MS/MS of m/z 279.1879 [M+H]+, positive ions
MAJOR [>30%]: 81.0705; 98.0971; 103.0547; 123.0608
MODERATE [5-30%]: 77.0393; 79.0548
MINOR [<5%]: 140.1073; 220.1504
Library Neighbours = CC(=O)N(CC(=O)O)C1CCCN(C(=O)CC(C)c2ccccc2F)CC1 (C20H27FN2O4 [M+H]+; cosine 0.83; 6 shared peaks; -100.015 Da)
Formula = C16H23FN2O
Rdbe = 6
Smiles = CC(=O)NC1CCC(NCCc2ccc(F)cc2)CC1
Instrument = Bruker timsTOF Pro 2
Collision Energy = 40 eV
